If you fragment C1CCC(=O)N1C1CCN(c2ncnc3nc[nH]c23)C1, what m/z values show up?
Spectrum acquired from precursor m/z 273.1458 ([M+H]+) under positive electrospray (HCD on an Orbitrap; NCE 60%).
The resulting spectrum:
Mz: [69.0334, 70.0651, 148.0618, 161.0823, 171.0666, 173.0698, 188.0932]
rel_int: [127, 149, 584, 130, 254, 152, 1000]
ann: ["C4H5O+", "C4H8N+", "C6H6N5+", "C8H9N4+", "C9H7N4+", null, "C9H10N5+"]
